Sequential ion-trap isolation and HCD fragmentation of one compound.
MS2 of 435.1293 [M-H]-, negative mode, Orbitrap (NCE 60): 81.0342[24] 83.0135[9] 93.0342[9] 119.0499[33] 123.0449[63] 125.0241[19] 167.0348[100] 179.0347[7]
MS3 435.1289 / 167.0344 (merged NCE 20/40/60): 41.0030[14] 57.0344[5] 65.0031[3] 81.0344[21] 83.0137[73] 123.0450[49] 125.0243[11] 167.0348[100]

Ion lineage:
C21H23O10-, minus C13H16O6 gives C8H7O4-
Question: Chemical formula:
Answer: C21H24O10
Question: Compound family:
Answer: Flavonoids / Flavonoid glycosides
Question: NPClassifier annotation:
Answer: Shikimates and Phenylpropanoids; Flavonoids
Question: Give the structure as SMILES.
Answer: O=C(CCc1ccc(O)cc1)c1c(O)cc(OC2OC(CO)C(O)C(O)C2O)cc1O
Question: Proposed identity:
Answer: Trilobatin
Question: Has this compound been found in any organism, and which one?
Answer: Lithocarpus polystachyus, Lithocarpus litseifolius, Lithocarpus pachyphyllus and others
